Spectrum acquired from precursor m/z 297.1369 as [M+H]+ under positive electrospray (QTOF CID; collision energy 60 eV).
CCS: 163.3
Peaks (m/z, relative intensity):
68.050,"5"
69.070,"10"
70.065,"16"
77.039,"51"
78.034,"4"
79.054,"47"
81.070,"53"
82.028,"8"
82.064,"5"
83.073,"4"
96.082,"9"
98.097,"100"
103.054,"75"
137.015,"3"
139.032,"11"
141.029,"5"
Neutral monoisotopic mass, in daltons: 296.1292
Precursor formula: C15H22ClN2O2+
What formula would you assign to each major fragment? 103.054 C8H7+; 98.097 C6H12N+; 81.070 C6H9+
Composition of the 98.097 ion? C6H12N+
Single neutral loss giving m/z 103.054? C7H15ClN2O2
Signature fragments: 77.039 = phenyl
Determine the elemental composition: C15H21ClN2O2
Index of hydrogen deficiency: 6
What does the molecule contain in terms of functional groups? alcohol; urea; benzene ring; piperidine; aryl chloride
Structure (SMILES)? CC1CC(O)CN(C(=O)NCCc2cccc(Cl)c2)C1
